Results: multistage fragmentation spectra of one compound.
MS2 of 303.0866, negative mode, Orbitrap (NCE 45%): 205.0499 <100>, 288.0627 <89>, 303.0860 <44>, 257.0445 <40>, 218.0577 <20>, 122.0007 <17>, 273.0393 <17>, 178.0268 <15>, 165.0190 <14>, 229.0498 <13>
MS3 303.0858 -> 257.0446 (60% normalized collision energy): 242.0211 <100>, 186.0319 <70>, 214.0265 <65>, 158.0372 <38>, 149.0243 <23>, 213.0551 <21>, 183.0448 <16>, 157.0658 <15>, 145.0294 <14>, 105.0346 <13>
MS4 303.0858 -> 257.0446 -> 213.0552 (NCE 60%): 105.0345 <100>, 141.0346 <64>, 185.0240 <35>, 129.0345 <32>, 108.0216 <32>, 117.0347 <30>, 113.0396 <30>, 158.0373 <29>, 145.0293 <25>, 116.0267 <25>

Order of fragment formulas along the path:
C16H15O6- -(C2H6O)-> C14H9O5- -(CO2)-> C13H9O3-
ADDUCT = [M-H]-
FORMULA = C16H16O6
CLASS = Organoheterocyclic compounds / Benzofurans
SMILES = COC1=CC(=O)CC(C)C12Oc1cc(OC)cc(O)c1C2=O
